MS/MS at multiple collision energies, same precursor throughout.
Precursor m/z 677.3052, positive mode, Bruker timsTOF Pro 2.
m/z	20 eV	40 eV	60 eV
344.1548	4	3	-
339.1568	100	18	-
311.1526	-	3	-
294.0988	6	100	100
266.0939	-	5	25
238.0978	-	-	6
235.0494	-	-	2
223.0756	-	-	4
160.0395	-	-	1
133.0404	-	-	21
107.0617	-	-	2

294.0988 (C15H12N5O2+) becomes the base peak at high energy, while 339.1568 (C17H19N6O2+) holds that role at low energy.
Which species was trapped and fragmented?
[2M+H]+
Peak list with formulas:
339.1568 C17H19N6O2+, 294.0988 C15H12N5O2+
Formula:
C17H18N6O2
Structure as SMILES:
CCNC(=O)c1ccc(C)c(NC(=O)c2cnc3c(c2)nnn3C)c1
